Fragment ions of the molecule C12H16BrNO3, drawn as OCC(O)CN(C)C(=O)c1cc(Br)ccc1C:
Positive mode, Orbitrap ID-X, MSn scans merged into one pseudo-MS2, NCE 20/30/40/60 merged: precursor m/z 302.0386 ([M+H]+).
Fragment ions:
| m/z | rel. int. | ion |
|---|---|---|
| 196.9596 | 100 | C8H6BrO+ |
| 90.0463 | 86 | C7H6+ |
| 168.9646 | 75 | C7H6Br+ |
| 89.0385 | 49 | C7H5+ |
| 88.0755 | 14 | C4H10NO+ |
| 186.9752 | 9 |  |
| 284.0282 | 8 | C12H15BrNO2+ |
| 302.0386 | 6 | C12H17BrNO3+ |
